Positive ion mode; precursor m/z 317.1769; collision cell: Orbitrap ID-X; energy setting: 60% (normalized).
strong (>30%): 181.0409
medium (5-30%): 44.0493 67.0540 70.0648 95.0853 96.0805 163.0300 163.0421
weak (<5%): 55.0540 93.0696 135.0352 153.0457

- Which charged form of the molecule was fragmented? [M+H]+
- Exact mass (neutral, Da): 316.1699
- Formulas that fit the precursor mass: C17H21FN4O (-1.0 ppm), C19H25ClN2 (-3.2 ppm), C14H27F3O2S (+3.9 ppm); 14 CHNOPSFCl formulas within 5 ppm
- What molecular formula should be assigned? C17H21FN4O
- Calculated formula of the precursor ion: C17H22FN4O+
- For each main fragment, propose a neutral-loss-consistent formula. 95.0853 C7H11+, 67.0540 C5H7+, 44.0493 C2H6N+
- In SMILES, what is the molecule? c1c(F)cc(C(=O)N2CCCC23CCN(C)CC3)c2nc[nH]c12
